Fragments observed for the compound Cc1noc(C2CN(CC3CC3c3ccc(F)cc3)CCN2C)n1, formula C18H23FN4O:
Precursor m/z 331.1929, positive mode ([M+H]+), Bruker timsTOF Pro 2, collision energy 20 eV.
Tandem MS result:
99.0922(11), 109.0456(4), 149.0770(100), 247.1610(48), 331.1939(11)
